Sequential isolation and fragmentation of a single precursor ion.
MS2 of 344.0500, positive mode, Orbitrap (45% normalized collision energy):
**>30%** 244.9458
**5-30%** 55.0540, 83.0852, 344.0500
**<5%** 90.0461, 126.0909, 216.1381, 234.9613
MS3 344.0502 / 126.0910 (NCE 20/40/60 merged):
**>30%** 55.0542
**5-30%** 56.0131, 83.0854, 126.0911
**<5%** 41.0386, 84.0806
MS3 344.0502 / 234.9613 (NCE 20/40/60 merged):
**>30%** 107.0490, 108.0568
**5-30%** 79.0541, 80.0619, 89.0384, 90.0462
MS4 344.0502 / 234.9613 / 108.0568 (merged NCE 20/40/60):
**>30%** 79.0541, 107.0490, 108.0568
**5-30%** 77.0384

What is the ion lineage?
C14H19INO+, minus C7H7I gives C7H12NO+
- Selected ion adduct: [M+H]+
- Empirical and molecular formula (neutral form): C14H18INO
- Any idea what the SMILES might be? Cc1ccc(C(=O)N2CCC(C)CC2)cc1I
